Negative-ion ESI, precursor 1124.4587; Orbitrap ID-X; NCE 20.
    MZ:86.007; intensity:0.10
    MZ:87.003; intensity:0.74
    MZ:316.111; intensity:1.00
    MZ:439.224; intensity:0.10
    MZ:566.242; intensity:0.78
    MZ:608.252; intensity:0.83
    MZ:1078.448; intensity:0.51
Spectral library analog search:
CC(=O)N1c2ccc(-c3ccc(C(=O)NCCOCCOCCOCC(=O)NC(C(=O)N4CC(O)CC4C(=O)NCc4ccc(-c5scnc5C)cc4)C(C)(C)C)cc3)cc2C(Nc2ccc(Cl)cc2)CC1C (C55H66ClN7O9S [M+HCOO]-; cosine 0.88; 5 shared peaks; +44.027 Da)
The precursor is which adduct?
[M+HCOO]-
Best-fit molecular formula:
C57H70ClN7O10S
Annotation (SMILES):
CC(=O)N1c2ccc(-c3ccc(C(=O)NCCOCCOCCOCCOCC(=O)NC(C(=O)N4CC(O)CC4C(=O)NCc4ccc(-c5scnc5C)cc4)C(C)(C)C)cc3)cc2C(Nc2ccc(Cl)cc2)CC1C
Library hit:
MZP-55
